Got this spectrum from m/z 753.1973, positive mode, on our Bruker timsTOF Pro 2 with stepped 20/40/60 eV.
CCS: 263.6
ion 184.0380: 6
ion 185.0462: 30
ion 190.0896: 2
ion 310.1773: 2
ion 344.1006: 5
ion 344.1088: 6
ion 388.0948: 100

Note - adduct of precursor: [2M+Na]+
What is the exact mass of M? 365.1045
Identify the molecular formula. C16H19N3O5S
Annotated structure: COCn1nc(C)c(S(=O)(=O)N2CCc3cccc(C(=O)O)c32)c1C
